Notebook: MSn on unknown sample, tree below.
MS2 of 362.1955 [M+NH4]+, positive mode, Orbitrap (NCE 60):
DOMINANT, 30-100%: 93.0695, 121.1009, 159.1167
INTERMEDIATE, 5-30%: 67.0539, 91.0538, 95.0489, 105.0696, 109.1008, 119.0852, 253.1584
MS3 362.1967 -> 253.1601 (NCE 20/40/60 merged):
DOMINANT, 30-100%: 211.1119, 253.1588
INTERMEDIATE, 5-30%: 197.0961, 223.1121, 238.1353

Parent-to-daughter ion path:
C20H28NO5+ -(C2H7NO4)-> C18H21O+
- Identify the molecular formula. C20H24O5
- Chemical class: Delta valerolactones
- Compound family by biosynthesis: Terpenoids / Diterpenoids
- Common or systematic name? Isochiliolide lactone
- Which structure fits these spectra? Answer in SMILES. CC1CCC2(C)C3(C)CCC2(OC3=O)C12CC(c1ccoc1)OC2=O
- Genus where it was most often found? Conyza
